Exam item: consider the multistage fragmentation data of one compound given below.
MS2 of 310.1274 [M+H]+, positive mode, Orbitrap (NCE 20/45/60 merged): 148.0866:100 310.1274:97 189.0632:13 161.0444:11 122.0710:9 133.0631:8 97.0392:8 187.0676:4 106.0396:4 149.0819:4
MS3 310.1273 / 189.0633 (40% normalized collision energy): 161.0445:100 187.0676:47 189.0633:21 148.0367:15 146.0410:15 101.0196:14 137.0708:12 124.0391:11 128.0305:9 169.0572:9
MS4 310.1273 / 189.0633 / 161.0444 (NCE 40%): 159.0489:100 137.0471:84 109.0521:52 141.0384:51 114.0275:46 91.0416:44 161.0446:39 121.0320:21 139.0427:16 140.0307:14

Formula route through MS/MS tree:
C14H15F3N5+, minus C6H7N3 gives C8H8F3N2+, minus CH2N gives C7H6F3N+
What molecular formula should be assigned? C14H14F3N5
Write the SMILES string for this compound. FC(F)(F)c1cc(N2CCN(c3ncccn3)CC2)ccn1
